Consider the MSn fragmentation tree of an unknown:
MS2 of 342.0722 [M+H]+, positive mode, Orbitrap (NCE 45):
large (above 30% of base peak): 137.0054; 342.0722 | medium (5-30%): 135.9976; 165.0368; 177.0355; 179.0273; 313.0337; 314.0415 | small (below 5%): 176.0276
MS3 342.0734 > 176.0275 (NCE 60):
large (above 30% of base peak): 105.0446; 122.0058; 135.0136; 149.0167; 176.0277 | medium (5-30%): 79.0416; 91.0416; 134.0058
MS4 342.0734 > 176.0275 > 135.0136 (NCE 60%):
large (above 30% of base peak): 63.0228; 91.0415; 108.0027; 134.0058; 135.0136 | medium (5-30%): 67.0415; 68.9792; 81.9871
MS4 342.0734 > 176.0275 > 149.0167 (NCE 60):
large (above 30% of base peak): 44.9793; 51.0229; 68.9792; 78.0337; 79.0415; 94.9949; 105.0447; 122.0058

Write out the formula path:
C17H16N3OS2+ -(C9H10OS)-> C8H6N3S+ -(CHN2)-> C7H5NS+
C17H16N3OS2+ -(C9H10OS)-> C8H6N3S+ -(CHN)-> C7H5N2S+
Question: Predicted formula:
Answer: C17H15N3OS2
Question: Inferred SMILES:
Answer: CCSc1ccc(C(=O)Nc2nc(-c3cccnc3)cs2)cc1
